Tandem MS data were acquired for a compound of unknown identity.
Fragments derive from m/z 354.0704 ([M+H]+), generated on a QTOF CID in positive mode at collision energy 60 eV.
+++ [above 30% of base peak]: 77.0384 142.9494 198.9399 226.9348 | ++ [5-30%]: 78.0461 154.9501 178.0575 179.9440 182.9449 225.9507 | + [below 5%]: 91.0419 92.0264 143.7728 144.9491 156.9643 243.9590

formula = C16H20BrNO3
smiles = CC(C)N(CC1CCC1)C(=O)c1cc(Br)cc(C(=O)O)c1
